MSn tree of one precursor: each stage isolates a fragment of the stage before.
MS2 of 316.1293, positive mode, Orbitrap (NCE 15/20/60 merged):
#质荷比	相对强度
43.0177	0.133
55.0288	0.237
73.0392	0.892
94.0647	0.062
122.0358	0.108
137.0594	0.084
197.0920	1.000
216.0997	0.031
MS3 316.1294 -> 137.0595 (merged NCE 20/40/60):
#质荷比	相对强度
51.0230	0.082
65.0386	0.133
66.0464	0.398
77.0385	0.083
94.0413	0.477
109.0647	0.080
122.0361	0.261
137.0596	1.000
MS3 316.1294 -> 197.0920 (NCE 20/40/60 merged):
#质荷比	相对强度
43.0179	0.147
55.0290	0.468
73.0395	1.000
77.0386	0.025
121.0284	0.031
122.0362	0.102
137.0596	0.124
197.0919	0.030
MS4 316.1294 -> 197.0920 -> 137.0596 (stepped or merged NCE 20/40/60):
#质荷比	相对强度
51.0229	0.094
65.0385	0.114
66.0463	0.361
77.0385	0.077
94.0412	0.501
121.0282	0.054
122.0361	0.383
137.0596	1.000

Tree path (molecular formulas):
C16H18N3O4+ -(C8H9N3O2)-> C8H9O2+
C16H18N3O4+ -(C7H5NO)-> C9H13N2O3+ -(CH4N2O)-> C8H9O2+
1. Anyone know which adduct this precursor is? [M+H]+
2. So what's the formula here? C16H17N3O4
3. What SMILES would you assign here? COc1ccccc1OCC(=O)NNC(=O)Nc1ccccc1
4. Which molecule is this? 2-[(2-methoxyphenoxy)acetyl]-N-phenylhydrazinecarboxamide
